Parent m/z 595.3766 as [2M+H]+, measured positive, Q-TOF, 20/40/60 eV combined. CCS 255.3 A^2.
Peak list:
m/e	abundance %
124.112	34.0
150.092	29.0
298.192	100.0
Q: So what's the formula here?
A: C18H23N3O
Q: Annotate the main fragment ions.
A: 298.192 C18H24N3O+; 150.092 C9H12NO+; 124.112 C8H14N+
Q: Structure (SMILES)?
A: C1CNCc2cc(NC(=O)c3cc(C)n(CC)c3C)ccc21
